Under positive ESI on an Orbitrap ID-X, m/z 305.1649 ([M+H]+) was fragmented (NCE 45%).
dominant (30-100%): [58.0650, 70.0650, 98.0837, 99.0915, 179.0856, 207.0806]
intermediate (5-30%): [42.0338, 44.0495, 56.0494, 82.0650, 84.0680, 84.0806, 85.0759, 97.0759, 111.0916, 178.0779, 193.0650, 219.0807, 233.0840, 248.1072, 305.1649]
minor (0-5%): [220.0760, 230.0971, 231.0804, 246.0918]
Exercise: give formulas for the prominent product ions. 207.0806 C15H11O+; 99.0915 C5H11N2+; 98.0837 C5H10N2+. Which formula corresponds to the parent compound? C20H20N2O. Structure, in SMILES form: CN1CCN(c2cc3ccccc3c(=O)c3ccccc23)CC1.
